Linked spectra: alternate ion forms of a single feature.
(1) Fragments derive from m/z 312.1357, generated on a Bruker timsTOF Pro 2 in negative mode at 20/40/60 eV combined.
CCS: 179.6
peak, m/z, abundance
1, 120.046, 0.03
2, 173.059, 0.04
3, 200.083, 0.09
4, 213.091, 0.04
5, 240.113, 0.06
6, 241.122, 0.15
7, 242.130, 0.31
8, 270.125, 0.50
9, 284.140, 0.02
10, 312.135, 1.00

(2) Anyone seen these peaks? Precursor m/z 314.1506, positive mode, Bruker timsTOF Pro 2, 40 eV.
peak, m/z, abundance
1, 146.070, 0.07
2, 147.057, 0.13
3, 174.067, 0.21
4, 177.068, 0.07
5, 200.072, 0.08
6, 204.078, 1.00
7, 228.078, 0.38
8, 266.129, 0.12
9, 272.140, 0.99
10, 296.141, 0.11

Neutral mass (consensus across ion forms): 313.1430 from 312.1357 as [M-H]-, 313.1433 from 314.1506 as [M+H]+
1. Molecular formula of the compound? C17H19N3O3
2. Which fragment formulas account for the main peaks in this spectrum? from the [M-H]- precursor, 270.125 C15H16N3O2-; 242.130 C14H16N3O-; 240.113 C14H14N3O-; 200.083 C11H10N3O-
3. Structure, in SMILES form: CC(=O)Nc1[nH]nc(C2CCCC2)c1-c1ccc2c(c1)OCO2
